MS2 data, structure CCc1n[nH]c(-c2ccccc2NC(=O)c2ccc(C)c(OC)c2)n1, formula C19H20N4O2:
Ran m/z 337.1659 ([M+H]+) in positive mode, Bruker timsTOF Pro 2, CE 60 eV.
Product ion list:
65.039 (3%) 77.039 (26%) 91.055 (100%) 93.071 (3%) 105.034 (9%) 106.042 (14%) 121.065 (18%) 149.060 (13%)
